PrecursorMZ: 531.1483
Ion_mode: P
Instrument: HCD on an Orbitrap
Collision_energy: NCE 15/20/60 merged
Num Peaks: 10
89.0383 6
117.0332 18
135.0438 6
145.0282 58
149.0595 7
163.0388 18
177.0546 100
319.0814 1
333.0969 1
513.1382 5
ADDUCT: [M+H]+
NEUTRAL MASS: 530.1424
FORMULA: C26H26O12
DIAGNOSTIC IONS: 177.0546 = feruloyl acylium, 163.0388 = caffeoyl acylium
SMILES: COc1cc(C=CC(=O)OC2CC(O)(C(=O)O)CC(O)C2OC(=O)C=Cc2ccc(O)c(O)c2)ccc1O
NAME: 4-Caffeoyl-5-feruloylquinic acid
MAIN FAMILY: Rubiaceae
